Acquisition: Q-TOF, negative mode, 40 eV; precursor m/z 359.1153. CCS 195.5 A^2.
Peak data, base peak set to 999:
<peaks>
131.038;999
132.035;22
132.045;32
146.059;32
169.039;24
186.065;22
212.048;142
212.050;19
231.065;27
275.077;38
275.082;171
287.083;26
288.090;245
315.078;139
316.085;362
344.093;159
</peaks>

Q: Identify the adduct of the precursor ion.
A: [M-H]-
Q: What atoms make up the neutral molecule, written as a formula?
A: C20H16N4O3
Q: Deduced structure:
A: COc1ccc2cc(C(=O)Nc3cccc(-c4ccc(=O)[nH]n4)c3)[nH]c2c1
Q: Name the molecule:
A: 6-methoxy-N-[3-(6-oxo-1,6-dihydropyridazin-3-yl)phenyl]-1H-indole-2-carboxamide
